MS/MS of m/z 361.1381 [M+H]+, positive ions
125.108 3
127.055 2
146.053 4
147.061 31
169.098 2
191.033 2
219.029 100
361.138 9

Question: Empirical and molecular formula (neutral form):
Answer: C19H21FN2O2S
Question: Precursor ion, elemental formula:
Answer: C19H22FN2O2S+
Question: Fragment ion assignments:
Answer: 219.029 C12H8FOS+
Question: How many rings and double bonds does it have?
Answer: 10
Question: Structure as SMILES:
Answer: Cc1cc(C(=O)N2CCC(CC(N)=O)CC2)sc1-c1ccc(F)cc1
Question: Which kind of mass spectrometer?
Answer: Bruker timsTOF Pro 2
Question: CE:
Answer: 20/40/60 eV combined
Question: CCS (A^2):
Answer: 273.4
